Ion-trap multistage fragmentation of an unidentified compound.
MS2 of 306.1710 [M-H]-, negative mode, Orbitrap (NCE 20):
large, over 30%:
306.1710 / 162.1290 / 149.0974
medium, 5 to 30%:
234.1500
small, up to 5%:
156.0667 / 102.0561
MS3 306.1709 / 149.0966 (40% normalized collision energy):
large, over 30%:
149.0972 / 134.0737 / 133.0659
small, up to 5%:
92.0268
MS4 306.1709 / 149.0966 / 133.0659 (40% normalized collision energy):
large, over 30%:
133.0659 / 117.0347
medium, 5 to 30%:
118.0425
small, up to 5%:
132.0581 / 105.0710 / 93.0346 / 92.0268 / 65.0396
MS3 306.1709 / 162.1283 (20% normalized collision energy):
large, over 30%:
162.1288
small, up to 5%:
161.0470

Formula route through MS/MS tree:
C17H24NO4-, minus C7H11NO3 gives C10H13O-, minus CH4 gives C9H9O-
C17H24NO4-, minus C6H8O4 gives C11H16N-
Which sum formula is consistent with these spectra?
C17H25NO4
Which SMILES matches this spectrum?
CC(Oc1cccc(C(C)(C)C)c1)C(=O)N(C)CCC(=O)O
